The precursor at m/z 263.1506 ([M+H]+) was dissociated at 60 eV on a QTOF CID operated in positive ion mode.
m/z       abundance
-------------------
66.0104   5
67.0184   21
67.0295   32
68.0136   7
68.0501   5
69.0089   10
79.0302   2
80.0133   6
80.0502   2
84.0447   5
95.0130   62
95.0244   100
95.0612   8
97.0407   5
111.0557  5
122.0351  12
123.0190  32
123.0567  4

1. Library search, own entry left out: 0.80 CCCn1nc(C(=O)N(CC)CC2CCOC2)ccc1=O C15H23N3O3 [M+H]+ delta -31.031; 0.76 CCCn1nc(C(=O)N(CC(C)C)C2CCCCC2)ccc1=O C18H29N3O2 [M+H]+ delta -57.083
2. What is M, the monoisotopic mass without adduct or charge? 262.1430
3. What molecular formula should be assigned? C13H18N4O2
4. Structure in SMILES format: CCN(CC(C)C#N)C(=O)c1ccc(=O)n(CC)n1
5. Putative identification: N-(2-cyano-2-methylethyl)-N,1-diethyl-6-oxo-1,6-dihydropyridazine-3-carboxamide
